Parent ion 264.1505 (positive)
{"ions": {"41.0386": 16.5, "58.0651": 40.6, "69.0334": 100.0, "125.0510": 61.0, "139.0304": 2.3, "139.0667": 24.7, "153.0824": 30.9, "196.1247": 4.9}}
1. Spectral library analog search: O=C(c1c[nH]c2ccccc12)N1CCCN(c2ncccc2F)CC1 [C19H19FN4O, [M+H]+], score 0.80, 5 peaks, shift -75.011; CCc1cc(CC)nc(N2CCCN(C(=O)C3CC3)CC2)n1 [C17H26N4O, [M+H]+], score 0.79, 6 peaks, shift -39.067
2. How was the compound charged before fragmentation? [M+H]+
3. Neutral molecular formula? C14H18FN3O
4. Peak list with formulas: 125.0510 C6H6FN2+; 69.0334 C4H5O+; 58.0651 C3H8N+
5. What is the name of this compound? 1-cyclopropanecarbonyl-4-(6-fluoropyridin-2-yl)-1,4-diazepane
6. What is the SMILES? O=C(C1CC1)N1CCCN(c2cccc(F)n2)CC1
7. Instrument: Orbitrap ID-X
8. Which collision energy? NCE 60
